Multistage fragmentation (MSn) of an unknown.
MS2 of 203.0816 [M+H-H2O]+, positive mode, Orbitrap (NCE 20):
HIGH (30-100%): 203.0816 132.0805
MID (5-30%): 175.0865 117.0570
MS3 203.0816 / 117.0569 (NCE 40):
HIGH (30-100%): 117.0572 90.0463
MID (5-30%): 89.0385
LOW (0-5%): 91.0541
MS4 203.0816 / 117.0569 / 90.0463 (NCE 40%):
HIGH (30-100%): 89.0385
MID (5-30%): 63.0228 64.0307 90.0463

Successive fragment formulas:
C11H11N2O2+, minus C3H4NO2 gives C8H7N+, minus CHN gives C7H6+
- Deduce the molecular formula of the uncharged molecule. C11H12N2O3
- Structure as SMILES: Cc1c(C(=O)O)cccc1N1CCNC1=O
